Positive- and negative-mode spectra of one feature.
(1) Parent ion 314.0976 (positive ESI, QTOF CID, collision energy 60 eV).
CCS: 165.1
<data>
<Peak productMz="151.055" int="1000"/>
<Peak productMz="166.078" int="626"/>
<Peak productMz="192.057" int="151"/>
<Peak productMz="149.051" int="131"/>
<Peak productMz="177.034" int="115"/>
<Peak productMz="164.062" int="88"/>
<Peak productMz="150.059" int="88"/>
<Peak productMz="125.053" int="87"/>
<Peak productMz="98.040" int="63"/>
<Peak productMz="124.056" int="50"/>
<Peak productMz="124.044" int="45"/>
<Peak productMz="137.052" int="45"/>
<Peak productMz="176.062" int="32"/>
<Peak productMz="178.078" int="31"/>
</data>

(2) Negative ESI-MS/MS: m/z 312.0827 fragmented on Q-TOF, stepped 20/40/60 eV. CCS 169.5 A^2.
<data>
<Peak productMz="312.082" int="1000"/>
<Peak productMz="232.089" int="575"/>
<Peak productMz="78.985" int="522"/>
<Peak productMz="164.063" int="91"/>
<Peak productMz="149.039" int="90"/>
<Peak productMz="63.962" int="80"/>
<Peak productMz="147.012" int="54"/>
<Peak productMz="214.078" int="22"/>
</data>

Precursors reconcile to 313.0903 from 314.0976 as [M+H]+; 313.0900 from 312.0827 as [M-H]-.
formula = C13H16FN3O3S
fragments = from the [M+H]+ precursor, 192.057 C9H7FN3O+, 166.078 C8H9FN3+, 164.062 C8H7FN3+, 149.051 C8H6FN2+, 124.044 C3H10NO2S+
smiles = CC(CS(C)(=O)=O)C(=O)Nc1nc2cc(F)ccc2n1C
